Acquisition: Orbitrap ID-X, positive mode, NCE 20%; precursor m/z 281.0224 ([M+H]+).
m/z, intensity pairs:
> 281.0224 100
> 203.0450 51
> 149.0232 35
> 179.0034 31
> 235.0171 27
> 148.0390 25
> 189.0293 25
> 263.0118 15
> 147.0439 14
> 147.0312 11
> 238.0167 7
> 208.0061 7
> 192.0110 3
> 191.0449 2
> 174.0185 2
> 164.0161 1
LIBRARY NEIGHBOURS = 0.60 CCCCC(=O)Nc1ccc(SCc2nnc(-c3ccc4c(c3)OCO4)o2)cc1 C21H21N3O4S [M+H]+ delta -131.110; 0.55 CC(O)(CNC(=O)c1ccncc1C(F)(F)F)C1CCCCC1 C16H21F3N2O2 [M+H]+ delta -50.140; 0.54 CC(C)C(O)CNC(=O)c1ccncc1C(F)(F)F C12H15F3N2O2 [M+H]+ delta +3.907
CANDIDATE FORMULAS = C11H8N2O5S (-1.0 ppm), C10H14FO2PS2 (-2.0 ppm), C7H11ClF2O7 (-3.6 ppm); 30 CHNOPSFCl formulas within 5 ppm
FORMULA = C11H8N2O5S
FRAGMENTS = 263.0118 C11H7N2O4S+; 235.0171 C10H7N2O3S+; 189.0293 C9H5N2O3+
SMILES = O=C(O)CSc1nnc(-c2ccc3c(c2)OCO3)o1
